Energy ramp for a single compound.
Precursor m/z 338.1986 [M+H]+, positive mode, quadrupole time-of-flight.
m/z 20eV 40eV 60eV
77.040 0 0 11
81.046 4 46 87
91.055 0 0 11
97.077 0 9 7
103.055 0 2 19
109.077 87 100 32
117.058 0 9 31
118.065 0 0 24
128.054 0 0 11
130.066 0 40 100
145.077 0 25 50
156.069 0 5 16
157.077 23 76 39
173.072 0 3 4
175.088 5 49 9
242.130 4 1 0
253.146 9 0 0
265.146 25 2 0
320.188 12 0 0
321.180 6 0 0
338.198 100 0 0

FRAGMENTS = 320.188 C19H22N5+; 175.088 C10H11N2O+; 157.077 C10H9N2+; 156.069 C10H8N2+; 145.077 C9H9N2+; 109.077 C6H9N2+; 81.046 C4H5N2+; 77.040 C6H5+
FORMULA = C19H23N5O
SMILES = CCn1nccc1CNC1CCOC1c1ccnn1-c1ccccc1
